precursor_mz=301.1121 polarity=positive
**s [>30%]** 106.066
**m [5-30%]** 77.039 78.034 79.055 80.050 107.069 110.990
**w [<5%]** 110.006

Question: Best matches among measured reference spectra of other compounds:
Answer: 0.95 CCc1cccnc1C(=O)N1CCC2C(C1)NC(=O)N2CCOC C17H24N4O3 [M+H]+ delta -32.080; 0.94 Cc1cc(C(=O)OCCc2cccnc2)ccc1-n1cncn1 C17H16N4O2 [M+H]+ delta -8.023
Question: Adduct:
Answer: [M+H]+
Question: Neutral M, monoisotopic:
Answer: 300.1045
Question: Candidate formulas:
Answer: C15H16N4OS (+1.1 ppm), C17H17ClN2O (+6.3 ppm), C10H22FN2O3PS (-8.2 ppm); 40 CHNOPSFCl formulas within 10 ppm
Question: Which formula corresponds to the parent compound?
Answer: C15H16N4OS
Question: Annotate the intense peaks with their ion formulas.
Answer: 106.066 C7H8N+, 80.050 C5H6N+, 78.034 C5H4N+, 77.039 C6H5+
Question: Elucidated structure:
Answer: c1ccsc1-c1nnc(CN(C)C(C)c2cccnc2)o1
Question: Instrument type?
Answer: Bruker timsTOF Pro 2
Question: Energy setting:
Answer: 60 eV
Question: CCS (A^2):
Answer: 170.0
